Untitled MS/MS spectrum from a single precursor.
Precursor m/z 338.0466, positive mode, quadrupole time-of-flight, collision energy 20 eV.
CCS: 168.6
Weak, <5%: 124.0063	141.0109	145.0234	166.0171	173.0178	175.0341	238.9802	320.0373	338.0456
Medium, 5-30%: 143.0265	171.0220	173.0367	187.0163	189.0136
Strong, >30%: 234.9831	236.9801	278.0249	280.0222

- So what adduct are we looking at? [M+H]+
- Suggest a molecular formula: C12H16ClNO6S
- Top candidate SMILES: COc1cc(OC)c(S(=O)(=O)N(C)CCC(=O)O)cc1Cl
